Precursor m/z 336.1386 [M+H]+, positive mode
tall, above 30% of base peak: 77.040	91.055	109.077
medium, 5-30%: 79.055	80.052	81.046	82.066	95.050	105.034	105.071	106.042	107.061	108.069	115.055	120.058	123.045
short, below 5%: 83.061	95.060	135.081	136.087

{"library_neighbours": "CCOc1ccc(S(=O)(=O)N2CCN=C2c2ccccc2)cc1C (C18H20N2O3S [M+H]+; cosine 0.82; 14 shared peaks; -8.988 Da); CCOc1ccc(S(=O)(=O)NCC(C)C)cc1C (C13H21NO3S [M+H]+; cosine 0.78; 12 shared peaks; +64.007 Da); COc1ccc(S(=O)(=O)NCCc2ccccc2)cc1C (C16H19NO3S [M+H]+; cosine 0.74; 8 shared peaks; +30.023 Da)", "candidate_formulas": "C16H21N3O3S (+2.9 ppm), C12H21N3O8 (-4.6 ppm), C18H19F2NO3 (-5.9 ppm); 58 CHNOPSFCl formulas within 10 ppm", "formula": "C16H21N3O3S", "precursor_ion": "C16H22N3O3S+", "fragments": "109.077 C6H9N2+, 91.055 C7H7+, 77.040 C6H5+", "diagnostic_ions": "77.040 = phenyl", "smiles": "CCOc1ccc(S(=O)(=O)N2Cc3c[nH]nc3C(C)C2)cc1C", "name": "5-(4-ethoxy-3-methylbenzenesulfonyl)-7-methyl-2H,4H,5H,6H,7H-pyrazolo[4,3-c]pyridine", "instrument": "Bruker timsTOF Pro 2", "collision_energy": "60 eV", "ccs": "189.2"}
